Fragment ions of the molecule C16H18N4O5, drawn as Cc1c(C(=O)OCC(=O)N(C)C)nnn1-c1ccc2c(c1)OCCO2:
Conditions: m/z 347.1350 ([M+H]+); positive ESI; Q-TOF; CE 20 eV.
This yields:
216.0665:100 244.0724:39[C12H10N3O3+] 347.1353:24[C16H19N4O5+] 302.0778:17[C14H12N3O5+] 188.0715:14 176.0715:12 188.0349:7 303.1452:3[C15H19N4O3+]
